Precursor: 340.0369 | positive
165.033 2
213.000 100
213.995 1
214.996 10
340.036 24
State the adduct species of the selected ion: [M+Na]+. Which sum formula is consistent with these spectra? C12H13F2N3OS2. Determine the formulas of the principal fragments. 213.000 C5H8N3NaOS2+. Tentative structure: c1(N(C)C)nc(CS(=O)Cc2c(F)cccc2F)ns1. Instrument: Bruker timsTOF Pro 2. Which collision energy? 20/40/60 eV combined. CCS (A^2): 172.9.
